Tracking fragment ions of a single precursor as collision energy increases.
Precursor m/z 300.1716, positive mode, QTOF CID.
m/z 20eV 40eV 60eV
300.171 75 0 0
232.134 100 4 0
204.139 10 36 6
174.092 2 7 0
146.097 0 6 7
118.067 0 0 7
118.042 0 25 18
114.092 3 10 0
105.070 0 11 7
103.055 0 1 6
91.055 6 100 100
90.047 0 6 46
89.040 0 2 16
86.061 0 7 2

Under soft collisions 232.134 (C14H18NO2+) leads; under hard collisions 91.055 (C7H7+) leads.
Adduct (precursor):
[M+H]+
Top-ranked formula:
C17H21N3O2
Assigned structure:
CC1CN(C(=O)c2ccc(Cn3ccnc3)cc2)CC(C)O1
Annotated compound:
4-{4-[(1H-imidazol-1-yl)methyl]benzoyl}-2,6-dimethylmorpholine
